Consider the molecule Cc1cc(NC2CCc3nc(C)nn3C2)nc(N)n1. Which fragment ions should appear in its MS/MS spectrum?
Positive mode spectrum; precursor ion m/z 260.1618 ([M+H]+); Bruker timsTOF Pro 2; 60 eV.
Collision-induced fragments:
mz,intensity
67.029,61
68.050,24
78.034,46
83.061,53
95.061,41
104.050,16
108.056,100
110.072,27
119.062,17
122.072,21
125.083,47
134.072,25
136.088,68
149.083,92
163.098,30
